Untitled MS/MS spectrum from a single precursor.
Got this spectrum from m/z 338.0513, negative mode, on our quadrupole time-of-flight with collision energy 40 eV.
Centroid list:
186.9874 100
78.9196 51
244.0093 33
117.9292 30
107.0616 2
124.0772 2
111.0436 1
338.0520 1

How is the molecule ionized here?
[M-H]-
What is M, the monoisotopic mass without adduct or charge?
339.0582
Major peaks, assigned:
244.0093 C8H11BrN3O-, 186.9874 C6H8BrN2-, 78.9196 Br-
Elemental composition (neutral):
C14H18BrN3O2
Sum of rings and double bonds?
7
2D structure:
CC(C)c1n[nH]c(C(=O)N(C)C(C)c2ccco2)c1Br
